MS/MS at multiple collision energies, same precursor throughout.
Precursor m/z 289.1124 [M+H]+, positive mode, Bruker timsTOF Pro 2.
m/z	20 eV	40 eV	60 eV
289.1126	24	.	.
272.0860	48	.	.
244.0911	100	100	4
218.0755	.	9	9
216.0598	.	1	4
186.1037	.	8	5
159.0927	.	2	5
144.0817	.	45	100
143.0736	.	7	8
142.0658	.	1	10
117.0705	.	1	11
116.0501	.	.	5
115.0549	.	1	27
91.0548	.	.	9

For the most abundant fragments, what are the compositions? 272.0860 C14H14N3OS+; 244.0911 C13H14N3S+; 117.0705 C9H9+; 115.0549 C9H7+
Predicted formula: C14H16N4OS
Can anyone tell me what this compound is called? 2-{[5-(2,3-dihydro-1H-inden-5-yl)-1H-1,2,4-triazol-3-yl]sulfanyl}propanamide
What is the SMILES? CC(Sc1n[nH]c(-c2ccc3c(c2)CCC3)n1)C(N)=O
